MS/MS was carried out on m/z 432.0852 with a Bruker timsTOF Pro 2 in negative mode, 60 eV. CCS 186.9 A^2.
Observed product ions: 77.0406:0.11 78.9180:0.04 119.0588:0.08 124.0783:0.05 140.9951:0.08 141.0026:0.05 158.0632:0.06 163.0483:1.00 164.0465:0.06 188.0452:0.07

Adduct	[M+HCOO]-
Formula	C16H16F3N3O3S
Groups	amide, benzene ring, pyrazole, trifluoromethyl
Smiles	CCn1ncc(C(=O)N2CCS(=O)(=O)c3ccccc3C2)c1C(F)(F)F
